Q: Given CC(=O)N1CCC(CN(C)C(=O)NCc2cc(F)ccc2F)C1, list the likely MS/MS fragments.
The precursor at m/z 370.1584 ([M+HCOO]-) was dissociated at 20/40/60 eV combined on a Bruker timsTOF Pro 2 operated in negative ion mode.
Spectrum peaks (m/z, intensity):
93.0132 55
113.0205 108
124.0508 45
148.0202 52
168.0265 155
324.1521 999
